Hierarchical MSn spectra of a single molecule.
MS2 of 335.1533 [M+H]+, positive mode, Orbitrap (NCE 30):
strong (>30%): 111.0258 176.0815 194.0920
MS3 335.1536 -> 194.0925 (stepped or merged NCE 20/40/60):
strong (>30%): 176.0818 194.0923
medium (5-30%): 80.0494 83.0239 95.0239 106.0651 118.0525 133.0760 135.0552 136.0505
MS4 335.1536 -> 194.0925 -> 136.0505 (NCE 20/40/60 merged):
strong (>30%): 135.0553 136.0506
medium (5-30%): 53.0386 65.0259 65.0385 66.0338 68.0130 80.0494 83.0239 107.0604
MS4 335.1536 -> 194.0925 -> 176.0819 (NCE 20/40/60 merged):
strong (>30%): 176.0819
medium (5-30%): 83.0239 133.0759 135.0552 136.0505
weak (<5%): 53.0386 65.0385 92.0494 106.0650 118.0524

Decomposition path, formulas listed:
C16H23N4O2S+ -(C7H11NS)-> C9H12N3O2+ -(C3H6O)-> C6H6N3O+
C16H23N4O2S+ -(C7H11NS)-> C9H12N3O2+ -(H2O)-> C9H10N3O+
Q: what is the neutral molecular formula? C16H22N4O2S
Report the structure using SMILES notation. Cc1ccc(CN(C)C(=O)Nc2cc(C3CCCO3)nn2C)s1
